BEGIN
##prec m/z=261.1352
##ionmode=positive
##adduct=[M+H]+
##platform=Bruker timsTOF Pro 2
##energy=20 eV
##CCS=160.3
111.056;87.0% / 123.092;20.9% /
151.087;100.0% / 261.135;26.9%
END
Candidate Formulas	C8H19F3N4S (-1.3 ppm), C13H16N4O2 (+2.3 ppm), C11H21N2O3P (-4.1 ppm), C10H20ClF3N2 (+4.7 ppm), C8H17ClN8 (+5.6 ppm); 11 CHNOPSFCl formulas within 10 ppm
Formula	C13H16N4O2
Fragments	151.087 C8H11N2O+; 123.092 C7H11N2+; 111.056 C5H7N2O+
Groups	amide, pyridine, pyrazole
Smiles	Cc1nn(C)c(C)c1CC(=O)Nc1ncccc1O
